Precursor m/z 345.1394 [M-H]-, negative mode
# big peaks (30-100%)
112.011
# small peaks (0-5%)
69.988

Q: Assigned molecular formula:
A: C17H22N4O2S
Q: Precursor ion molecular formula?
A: C17H21N4O2S-
Q: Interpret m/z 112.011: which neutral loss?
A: C13H17N2O2
Q: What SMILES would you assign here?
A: C(=O)(NCCNC(C)=O)Nc1nc(C)c(Cc2cccc(C)c2)s1
Q: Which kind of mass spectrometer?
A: Bruker timsTOF Pro 2
Q: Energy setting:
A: 60 eV
Q: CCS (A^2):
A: 192.0
